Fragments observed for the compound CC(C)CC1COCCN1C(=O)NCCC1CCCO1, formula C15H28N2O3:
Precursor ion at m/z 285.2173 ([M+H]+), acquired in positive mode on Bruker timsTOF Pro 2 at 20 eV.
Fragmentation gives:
83.086 94 C6H11+
88.040 37 C3H6NO2+
97.066 53 C6H9O+
114.056 199 C5H8NO2+
142.087 73 C7H12NO2+
144.139 999 C8H18NO+
170.118 117 C9H16NO2+
285.218 599 C15H29N2O3+
